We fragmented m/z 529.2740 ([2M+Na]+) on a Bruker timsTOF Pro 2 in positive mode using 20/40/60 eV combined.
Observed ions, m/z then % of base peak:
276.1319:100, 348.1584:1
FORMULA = C12H19N3O3
FRAGMENTS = 276.1319 C12H19N3NaO3+
